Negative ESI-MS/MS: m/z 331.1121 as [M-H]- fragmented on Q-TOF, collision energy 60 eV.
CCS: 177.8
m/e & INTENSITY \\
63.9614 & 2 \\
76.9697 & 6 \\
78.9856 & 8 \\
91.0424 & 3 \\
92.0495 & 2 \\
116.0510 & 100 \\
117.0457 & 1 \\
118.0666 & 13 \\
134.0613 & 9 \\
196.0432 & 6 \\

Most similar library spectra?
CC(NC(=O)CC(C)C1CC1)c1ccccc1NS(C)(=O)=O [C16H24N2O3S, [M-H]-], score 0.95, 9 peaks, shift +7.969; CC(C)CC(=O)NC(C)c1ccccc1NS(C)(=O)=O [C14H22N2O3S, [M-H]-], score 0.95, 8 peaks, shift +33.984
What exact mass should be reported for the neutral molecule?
332.1195
Which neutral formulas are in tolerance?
C17H20N2O3S (-0.3 ppm), C12H15F3N6O2 (-4.5 ppm), C14H27ClF2S2 (-5.1 ppm), C13H19F2N4O2P (-6.0 ppm); 73 CHNOPSFCl formulas within 10 ppm
Formula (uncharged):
C17H20N2O3S
Identify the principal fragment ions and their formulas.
196.0432 C9H10NO2S-; 134.0613 C8H8NO-; 118.0666 C8H8N-; 116.0510 C8H6N-; 91.0424 C6H5N-; 78.9856 CH3O2S-; 76.9697 CHO2S-
Calculate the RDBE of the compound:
9
Contained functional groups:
amide, aniline nitrogen, sulfonamide, benzene ring
Structure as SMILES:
Cc1cccc(C(=O)NC(C)c2ccccc2NS(C)(=O)=O)c1
Give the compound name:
N-[1-(2-methanesulfonamidophenyl)ethyl]-3-methylbenzamide
